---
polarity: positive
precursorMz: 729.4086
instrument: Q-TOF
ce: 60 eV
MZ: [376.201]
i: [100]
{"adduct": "[2M+Na]+", "formula": "C21H27N3O2", "precursor_ion": "C42H54N6NaO4+"}
